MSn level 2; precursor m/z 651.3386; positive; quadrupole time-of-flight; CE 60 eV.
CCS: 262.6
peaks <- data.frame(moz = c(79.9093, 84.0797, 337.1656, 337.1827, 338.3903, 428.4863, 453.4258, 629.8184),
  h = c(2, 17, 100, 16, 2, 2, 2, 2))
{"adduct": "[2M+Na]+", "neutral_mass": "314.1743", "formula": "C17H22N4O2", "rdbe": "9", "smiles": "C(C)OC(Cn1cc(CNC(=O)c2ccccc2)nn1)C1CC1"}
